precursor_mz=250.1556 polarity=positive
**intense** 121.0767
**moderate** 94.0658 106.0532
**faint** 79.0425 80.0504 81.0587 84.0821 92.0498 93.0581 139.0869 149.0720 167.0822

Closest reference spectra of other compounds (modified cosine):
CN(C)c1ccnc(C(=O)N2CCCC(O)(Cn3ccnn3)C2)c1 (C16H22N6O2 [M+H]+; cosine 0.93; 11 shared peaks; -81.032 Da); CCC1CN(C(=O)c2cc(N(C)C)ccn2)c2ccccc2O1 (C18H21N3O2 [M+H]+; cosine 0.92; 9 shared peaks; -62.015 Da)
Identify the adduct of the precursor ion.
[M+H]+
Neutral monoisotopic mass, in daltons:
249.1477
Formula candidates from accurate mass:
C13H19N3O2 (+2.4 ppm), C11H24NO3P (-4.2 ppm), C12H24ClNO2 (-4.9 ppm), C8H20ClN7 (+5.8 ppm); 5 CHNOPSFCl formulas within 10 ppm
Formula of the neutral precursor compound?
C13H19N3O2
Fragment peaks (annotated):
121.0767 C7H9N2+; 106.0532 C6H6N2+; 94.0658 C6H8N+
What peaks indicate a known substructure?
84.0821 = tetrahydropyridinium (piperidine type)
Tentative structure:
CN(C)c1ccnc(C(=O)N2CCCC(O)C2)c1
Instrument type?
Bruker timsTOF Pro 2
Which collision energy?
40 eV
Collision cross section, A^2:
157.3
